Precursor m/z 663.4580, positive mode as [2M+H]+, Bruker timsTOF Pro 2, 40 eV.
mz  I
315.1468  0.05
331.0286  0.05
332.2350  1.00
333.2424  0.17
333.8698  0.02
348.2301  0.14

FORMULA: C19H29N3O2
PRECURSOR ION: C38H59N6O4+
